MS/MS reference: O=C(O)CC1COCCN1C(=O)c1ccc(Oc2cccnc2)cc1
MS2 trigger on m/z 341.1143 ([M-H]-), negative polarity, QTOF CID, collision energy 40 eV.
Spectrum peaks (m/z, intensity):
{"peak_list": {"94.030": 80, "132.046": 2, "162.055": 6, "169.054": 3, "170.061": 100, "195.057": 5, "209.073": 21, "212.071": 12, "239.083": 55}}
